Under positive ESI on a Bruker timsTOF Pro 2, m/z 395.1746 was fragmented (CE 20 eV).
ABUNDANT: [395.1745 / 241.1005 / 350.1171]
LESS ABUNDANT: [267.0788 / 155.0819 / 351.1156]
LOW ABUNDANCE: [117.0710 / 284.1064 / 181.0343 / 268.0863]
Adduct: [M+H]+
Which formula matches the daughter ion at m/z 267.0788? C12H15N2O3S+
Formula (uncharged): C18H26N4O4S
Which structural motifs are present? lactam; sulfonamide; urea; benzene ring
Give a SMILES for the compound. CN(C)S(=O)(=O)c1cccc2c1CCN(C(=O)NCC1(C)CCC(=O)N1)C2
